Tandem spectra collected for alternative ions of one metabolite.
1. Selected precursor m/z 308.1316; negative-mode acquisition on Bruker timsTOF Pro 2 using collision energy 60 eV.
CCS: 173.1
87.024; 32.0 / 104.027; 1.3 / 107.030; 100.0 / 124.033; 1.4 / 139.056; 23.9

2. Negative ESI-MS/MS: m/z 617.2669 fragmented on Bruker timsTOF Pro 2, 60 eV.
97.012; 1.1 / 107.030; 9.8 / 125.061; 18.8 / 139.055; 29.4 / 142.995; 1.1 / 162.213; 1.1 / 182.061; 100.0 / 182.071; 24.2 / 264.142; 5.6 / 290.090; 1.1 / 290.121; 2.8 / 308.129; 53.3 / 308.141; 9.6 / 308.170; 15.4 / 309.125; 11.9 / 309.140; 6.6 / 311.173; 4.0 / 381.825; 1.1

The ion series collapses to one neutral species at 309.1389 from 308.1316 as [M-H]-, 309.1371 from 617.2669 as [2M-H]-.
- Neutral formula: C16H20FNO4
- Peak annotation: from the [M-H]- precursor, 139.056 C8H8FO-, 107.030 C7H4F-, 87.024 C7H3-
- Enter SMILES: COCc1cc(C(=O)NC2CCC(C(=O)O)CC2)ccc1F
